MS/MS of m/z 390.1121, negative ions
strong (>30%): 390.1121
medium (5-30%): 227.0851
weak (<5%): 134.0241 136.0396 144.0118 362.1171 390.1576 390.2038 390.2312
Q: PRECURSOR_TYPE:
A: [M-H]-
Q: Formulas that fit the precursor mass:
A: C16H23F2N3O2S2 (-1.5 ppm), C11H18FN9O4S (+1.9 ppm), C18H21N3O5S (-2.1 ppm), C10H20ClF6N5O2 (-4.1 ppm), C16H20F3N3O3S (+4.2 ppm); 68 CHNOPSFCl formulas within 5 ppm
Q: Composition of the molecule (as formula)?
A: C18H21N3O5S
Q: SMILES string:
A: C1CCCCN1S(=O)(=O)c1cc(C(=O)Nc2ccc3c(c2)OCO3)n(C)c1
Q: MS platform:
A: Orbitrap ID-X
Q: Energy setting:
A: 20% (normalized)
